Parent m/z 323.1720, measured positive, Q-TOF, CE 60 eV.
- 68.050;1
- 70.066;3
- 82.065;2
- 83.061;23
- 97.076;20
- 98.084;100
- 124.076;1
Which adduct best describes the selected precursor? [M+H]+
Neutral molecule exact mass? 322.1641
State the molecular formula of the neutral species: C15H22N4O4
Key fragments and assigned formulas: 98.084 C5H10N2+, 97.076 C5H9N2+, 83.061 C4H7N2+
What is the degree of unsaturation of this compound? 7
Which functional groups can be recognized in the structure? carboxylic acid; tertiary amine; piperazine
Which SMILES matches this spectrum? O=C(O)C1(N2CCN(Cc3nc(C4CC4)no3)CC2)CCOC1
Compound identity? 3-{4-[(3-cyclopropyl-1,2,4-oxadiazol-5-yl)methyl]piperazin-1-yl}oxolane-3-carboxylic acid
